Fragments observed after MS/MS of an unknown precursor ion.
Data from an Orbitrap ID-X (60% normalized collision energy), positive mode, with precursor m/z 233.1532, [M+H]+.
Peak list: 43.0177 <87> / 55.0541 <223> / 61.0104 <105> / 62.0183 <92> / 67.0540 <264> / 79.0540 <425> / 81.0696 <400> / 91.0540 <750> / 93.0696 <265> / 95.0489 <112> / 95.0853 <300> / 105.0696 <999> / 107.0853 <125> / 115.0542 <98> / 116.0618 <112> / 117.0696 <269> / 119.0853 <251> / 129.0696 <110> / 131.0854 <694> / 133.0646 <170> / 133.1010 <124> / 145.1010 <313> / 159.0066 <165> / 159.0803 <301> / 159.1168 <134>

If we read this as [M+H]+, the neutral should be 233.1532 - 1.0073 = 232.1459 Da.
4 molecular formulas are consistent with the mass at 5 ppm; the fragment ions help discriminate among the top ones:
C15H20O2 -1.8 ppm, 95%
C10H21ClN4 +1.9 ppm, 22%
C8H20N6S -4.7 ppm, 32%
C8H17FN6O +4.9 ppm, 69%
Fragment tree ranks C15H20O2 first (-1.8 ppm, RDBE 6).
Identify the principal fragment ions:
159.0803 C11H11O+, loss of C4H10O
145.1010 C11H13+, loss of C4H8O2
131.0854 C10H11+, loss of C5H10O2
105.0696 C8H9+, loss of C7H12O2
91.0540 C7H7+, loss of C8H14O2
81.0696 C6H9+, loss of C9H12O2
79.0540 C6H7+, loss of C9H14O2
Parts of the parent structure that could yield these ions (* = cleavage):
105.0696 *C1C(=C)CCCC1(*)C
Annotated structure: Atractylenolide II (C15H20O2), C=C1CCCC2(C)CC3OC(=O)C(C)=C3CC12
Which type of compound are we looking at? Lipids and lipid-like molecules > Prenol lipids > Terpene lactones
Which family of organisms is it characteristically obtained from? Asteraceae
